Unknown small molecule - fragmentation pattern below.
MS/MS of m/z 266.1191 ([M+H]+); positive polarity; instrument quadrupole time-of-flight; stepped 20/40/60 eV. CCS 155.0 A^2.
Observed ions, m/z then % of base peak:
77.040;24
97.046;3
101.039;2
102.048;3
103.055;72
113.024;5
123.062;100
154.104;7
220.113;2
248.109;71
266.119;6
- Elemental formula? C14H16FNO3
- What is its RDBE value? 7
- Suggested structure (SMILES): CN(CCc1ccc(F)cc1)C(=O)C1CC1C(=O)O
